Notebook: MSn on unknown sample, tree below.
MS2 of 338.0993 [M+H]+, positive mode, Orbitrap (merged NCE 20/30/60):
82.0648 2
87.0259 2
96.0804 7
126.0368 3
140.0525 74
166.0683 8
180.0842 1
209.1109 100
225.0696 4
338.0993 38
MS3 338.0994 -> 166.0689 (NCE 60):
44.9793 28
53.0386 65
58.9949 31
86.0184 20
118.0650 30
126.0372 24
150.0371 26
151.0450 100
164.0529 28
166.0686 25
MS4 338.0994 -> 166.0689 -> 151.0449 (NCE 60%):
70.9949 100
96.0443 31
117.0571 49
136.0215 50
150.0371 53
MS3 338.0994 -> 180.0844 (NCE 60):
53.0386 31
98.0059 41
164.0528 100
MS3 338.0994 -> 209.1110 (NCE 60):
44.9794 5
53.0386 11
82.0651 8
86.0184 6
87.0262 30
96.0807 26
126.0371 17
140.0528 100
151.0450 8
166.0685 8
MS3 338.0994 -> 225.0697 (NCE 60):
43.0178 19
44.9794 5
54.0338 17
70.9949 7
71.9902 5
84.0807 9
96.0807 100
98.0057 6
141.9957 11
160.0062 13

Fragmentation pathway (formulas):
C15H20N3O2S2+ -(C6H8N2O2S)-> C9H12NS+ -(CH3)-> C8H9NS+
C15H20N3O2S2+ -(C5H6N2O2S)-> C10H14NS+
C15H20N3O2S2+ -(C4H3NO2S)-> C11H17N2S+
C15H20N3O2S2+ -(C5H7NS)-> C10H13N2O2S+
Which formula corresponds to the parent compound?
C15H19N3O2S2
Proposed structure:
Cc1nc(C2CCCN(Cc3nc(C(=O)O)cs3)C2)sc1C
